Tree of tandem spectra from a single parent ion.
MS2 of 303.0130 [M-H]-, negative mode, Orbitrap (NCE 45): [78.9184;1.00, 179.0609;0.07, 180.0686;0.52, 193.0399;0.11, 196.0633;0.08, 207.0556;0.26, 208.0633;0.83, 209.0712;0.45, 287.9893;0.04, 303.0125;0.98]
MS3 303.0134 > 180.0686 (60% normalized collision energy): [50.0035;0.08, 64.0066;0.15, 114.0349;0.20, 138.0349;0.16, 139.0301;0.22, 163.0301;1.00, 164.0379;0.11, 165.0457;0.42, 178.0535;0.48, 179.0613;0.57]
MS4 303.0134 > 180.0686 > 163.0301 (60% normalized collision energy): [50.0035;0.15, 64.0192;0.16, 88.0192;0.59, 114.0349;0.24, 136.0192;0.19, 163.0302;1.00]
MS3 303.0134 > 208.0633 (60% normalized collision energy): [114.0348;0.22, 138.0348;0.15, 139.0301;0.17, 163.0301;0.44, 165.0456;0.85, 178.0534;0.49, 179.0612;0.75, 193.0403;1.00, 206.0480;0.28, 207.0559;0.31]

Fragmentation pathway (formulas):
C14H12BrN2O- -(C2H4BrO)-> C12H8N2- -(CH5)-> C11H3N2-
C14H12BrN2O- -(CH4Br)-> C13H8N2O-
formula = C14H13BrN2O
class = Benzenoids > Benzene and substituted derivatives > Phenylpropanes
smiles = CC(C)(C)c1cc(C=C(C#N)C#N)cc(Br)c1O
